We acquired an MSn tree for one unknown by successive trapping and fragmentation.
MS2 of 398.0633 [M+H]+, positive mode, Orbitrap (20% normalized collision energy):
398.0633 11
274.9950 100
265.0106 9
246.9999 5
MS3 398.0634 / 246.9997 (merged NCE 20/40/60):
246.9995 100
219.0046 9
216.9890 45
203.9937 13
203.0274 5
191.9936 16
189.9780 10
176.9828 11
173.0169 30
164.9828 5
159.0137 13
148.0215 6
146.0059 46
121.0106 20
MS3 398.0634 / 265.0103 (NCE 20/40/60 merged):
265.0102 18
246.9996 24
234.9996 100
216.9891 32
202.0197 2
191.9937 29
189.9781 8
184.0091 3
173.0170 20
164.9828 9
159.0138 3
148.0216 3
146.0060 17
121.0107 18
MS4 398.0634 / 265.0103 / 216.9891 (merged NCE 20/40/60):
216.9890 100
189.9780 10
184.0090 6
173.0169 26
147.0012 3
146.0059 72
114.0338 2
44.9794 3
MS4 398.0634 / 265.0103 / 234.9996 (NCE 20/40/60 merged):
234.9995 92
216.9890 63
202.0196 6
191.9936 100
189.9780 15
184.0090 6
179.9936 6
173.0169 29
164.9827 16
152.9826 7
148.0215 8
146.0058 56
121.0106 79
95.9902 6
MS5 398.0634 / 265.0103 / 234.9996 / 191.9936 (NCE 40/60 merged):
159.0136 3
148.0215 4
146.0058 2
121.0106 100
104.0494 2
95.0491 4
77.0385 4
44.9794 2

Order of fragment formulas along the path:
C19H16N3O3S2+, minus C8H9NO2 gives C11H7N2OS2+
1. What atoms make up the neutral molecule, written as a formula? C19H15N3O3S2
2. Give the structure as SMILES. c1cccc(OC)c1NC(=O)Cn1cnc2scc(-c3cccs3)c2c1=O
